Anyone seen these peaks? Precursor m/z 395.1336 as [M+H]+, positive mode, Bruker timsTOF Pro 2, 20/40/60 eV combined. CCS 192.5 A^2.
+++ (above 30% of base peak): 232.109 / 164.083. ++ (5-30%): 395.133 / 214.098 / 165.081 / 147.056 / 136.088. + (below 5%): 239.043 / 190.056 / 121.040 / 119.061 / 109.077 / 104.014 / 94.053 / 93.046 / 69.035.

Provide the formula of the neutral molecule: C18H17F3N4O3
Major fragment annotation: 94.053 C5H6N2+
Annotated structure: O=C(NCCOc1ncccc1C(F)(F)F)c1ccnc(NC(=O)C2CC2)c1
